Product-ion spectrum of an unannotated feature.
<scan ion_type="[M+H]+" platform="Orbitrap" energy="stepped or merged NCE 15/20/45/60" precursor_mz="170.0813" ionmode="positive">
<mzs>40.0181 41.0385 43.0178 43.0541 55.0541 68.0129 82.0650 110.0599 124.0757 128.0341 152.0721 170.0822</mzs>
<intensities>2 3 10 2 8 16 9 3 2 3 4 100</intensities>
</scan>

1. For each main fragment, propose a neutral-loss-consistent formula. 110.0599 C6H8NO+; 82.0650 C5H8N+; 68.0129 C3H2NO+; 41.0385 C3H5+
2. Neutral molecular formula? C8H11NO3
3. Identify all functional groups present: carboxylic acid
4. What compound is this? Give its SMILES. Cc1oc(C(C)C)nc1C(=O)O
